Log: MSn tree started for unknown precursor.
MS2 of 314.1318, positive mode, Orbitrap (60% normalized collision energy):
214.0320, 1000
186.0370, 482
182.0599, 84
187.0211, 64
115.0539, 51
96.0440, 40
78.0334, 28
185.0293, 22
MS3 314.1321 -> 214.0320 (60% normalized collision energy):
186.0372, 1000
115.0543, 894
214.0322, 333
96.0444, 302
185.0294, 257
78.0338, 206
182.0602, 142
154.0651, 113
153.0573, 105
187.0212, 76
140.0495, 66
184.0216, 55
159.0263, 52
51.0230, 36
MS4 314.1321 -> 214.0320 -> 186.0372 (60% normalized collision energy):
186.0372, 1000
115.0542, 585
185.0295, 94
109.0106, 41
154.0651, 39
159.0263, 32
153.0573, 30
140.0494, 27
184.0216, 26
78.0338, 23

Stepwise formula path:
C17H20N3OS+ -(C5H12N2)-> C12H8NOS+ -(CO)-> C11H8NS+
Question: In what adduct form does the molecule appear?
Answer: [M+H]+
Question: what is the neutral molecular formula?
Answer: C17H19N3OS
Question: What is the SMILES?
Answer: CN1CCN(C(=O)c2cccnc2Sc2ccccc2)CC1
